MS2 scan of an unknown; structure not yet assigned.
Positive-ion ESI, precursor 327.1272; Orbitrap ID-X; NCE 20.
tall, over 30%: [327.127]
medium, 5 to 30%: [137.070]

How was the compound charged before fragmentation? [M+H]+. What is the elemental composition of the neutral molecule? C17H18N4OS. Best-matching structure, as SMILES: Cc1nn(C)c(C)c1C(=O)NCc1cncc(-c2cccs2)c1.
